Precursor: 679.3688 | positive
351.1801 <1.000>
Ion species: [2M+Na]+. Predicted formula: C18H24N4O2. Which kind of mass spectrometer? Bruker timsTOF Pro 2. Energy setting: 40 eV. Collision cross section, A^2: 247.8.
